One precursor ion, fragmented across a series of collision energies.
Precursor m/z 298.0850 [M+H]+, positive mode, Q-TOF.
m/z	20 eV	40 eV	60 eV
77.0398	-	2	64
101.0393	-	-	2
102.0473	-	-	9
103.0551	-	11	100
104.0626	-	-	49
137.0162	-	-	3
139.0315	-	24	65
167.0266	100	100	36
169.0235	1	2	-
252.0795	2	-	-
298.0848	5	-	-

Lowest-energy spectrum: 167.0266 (C9H8ClO+) on top. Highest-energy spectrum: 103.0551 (C8H7+) on top.
Proposed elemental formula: C14H16ClNO4
Which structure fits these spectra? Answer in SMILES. Cc1cc(Cl)c(C(=O)N2CCOC(C(=O)O)C2)cc1C
